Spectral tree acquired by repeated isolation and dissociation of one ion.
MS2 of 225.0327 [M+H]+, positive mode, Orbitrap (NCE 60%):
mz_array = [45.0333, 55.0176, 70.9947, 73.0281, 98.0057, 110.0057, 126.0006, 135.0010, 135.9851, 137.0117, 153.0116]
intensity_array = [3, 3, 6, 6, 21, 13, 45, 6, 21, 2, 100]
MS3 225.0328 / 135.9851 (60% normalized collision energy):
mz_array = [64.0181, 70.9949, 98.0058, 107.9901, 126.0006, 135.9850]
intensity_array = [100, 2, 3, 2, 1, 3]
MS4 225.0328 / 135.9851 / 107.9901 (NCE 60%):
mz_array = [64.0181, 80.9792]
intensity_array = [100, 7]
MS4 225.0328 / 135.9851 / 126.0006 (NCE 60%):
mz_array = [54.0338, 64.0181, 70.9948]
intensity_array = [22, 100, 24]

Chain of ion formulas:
C9H9N2O3S+, minus C3H7NO2 gives C6H2NOS+, minus CO gives C5H2NS+
FORMULA	C9H8N2O3S
SMILES	O=C(O)CCn1cnc2ccsc2c1=O
